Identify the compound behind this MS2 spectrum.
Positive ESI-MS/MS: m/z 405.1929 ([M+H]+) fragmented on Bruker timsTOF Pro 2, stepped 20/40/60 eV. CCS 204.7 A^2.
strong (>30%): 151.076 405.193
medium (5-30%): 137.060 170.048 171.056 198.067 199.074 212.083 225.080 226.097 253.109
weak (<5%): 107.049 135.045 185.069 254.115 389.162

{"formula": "C23H24N4O3", "smiles": "c12ncnc(N3CCN(Cc4ccc(OC)c(OC)c4)CC3)c1oc1ccccc12"}
